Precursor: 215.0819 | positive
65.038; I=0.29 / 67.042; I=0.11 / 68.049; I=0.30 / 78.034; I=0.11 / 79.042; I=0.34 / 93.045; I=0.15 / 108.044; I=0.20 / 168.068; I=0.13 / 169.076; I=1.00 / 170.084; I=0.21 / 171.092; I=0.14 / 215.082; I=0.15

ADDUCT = [M+H]+
NEUTRAL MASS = 214.0742
CANDIDATE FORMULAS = C12H10N2O2 (+1.8 ppm), C7H13F3N2S (-2.5 ppm), C9H11FN2O3 (-3.5 ppm), C9H14ClF3 (+4.7 ppm); 5 CHNOPSFCl formulas within 5 ppm
FORMULA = C12H10N2O2
PRECURSOR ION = C12H11N2O2+
NEUTRAL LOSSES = CH2O2 (formic acid (or H2O + CO)) to 169.076
GROUPS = carboxylic acid; aniline nitrogen; benzene ring; pyridine
SMILES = O=C(O)c1ccc(Nc2cccnc2)cc1
INSTRUMENT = Orbitrap ID-X
COLLISION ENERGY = NCE 60%
